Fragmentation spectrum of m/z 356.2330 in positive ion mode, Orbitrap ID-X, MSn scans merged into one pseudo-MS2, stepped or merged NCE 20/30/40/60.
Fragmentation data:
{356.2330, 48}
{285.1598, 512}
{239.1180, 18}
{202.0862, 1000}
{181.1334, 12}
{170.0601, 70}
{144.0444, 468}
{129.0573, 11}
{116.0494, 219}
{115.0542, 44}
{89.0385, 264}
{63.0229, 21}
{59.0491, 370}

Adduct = [M+H]+
Candidate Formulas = C11H27F2N9O2 (+0.4 ppm), C21H29N3O2 (-0.7 ppm), C16H29F4N3O (+3.0 ppm), C16H32F3N3S (-3.3 ppm); 14 CHNOPSFCl formulas within 5 ppm
Formula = C21H29N3O2
Neutral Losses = C4H9N (pyrrolidine) to 285.1598
Smiles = COCCn1cc(C(=O)N2CCCC2CN2CCCC2)c2ccccc21
